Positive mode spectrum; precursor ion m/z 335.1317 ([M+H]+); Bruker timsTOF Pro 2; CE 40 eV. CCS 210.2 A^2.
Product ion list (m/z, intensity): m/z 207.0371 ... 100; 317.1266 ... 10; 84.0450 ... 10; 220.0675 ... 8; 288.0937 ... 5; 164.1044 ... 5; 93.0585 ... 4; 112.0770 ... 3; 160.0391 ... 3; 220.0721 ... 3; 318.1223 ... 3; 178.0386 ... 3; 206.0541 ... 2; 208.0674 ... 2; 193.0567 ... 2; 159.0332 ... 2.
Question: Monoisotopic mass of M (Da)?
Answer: 334.1241
Question: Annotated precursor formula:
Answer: C16H17F2N4O2+
Question: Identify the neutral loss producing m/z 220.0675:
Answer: C5H9NO2
Question: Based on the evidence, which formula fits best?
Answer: C16H16F2N4O2
Question: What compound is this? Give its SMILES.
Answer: O=C1CCC(NC(=O)c2ccn(-c3cc(F)cc(F)c3)n2)CCN1
